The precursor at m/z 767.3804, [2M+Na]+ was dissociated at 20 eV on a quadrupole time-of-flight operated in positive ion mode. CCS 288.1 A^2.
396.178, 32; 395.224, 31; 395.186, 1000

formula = C20H25FN4O2
fragments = 395.186 C20H25FN4NaO2+
